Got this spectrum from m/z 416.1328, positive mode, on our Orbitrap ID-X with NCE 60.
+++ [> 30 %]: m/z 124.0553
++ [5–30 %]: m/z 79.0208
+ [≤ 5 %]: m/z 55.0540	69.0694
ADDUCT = [M+H]+
NEUTRAL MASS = 415.1254
PRECURSOR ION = C22H23FNO4S+
FRAGMENTS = 124.0553 C7H7FN+
FORMULA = C22H22FNO4S
RDBE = 12
GROUPS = alcohol, aniline nitrogen, sulfonamide, benzene ring, aryl fluoride
SMILES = Cc1ccc(S(=O)(=O)N(CC(O)COc2ccccc2)c2ccc(F)cc2)cc1
